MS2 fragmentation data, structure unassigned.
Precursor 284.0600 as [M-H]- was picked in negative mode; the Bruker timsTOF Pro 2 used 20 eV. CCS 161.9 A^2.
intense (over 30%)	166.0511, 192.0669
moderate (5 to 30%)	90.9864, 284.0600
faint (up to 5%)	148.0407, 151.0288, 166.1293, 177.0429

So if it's [M-H]-, the molecule itself is 284.0600 + 1.0073 = 285.0673 Da.
36 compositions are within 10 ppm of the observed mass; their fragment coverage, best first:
C12H15NO5S +0.6 ppm, 99%
C11H13FN3O3P -2.0 ppm, 99%
C7H16ClN5O3S +3.6 ppm, 99%
C10H12FN5O2S -8.1 ppm, 99%
C10H17F2NO2S2 +1.4 ppm, 98%
Parsimony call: C12H15NO5S (+0.6 ppm, RDBE 6) beats C11H13FN3O3P, which covers the fragments equally but needs more heteroatom kinds.
Subformula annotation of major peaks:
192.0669 C10H10NO3-, loss of C2H4O2S
166.0511 C8H8NO3-, loss of C4H6O2S
151.0288 C7H5NO3-, loss of C5H9O2S
90.9864 C2H3O2S-, loss of C10H11NO3
Cleavage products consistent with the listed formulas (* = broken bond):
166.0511 *N(*)C(=O)c1ccc(OC)cc1O
Final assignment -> 4-(2-hydroxy-4-methoxybenzoyl)-1lambda6-thiomorpholine-1,1-dione, C12H15NO5S, COc1ccc(C(=O)N2CCS(=O)(=O)CC2)c(O)c1
Isomeric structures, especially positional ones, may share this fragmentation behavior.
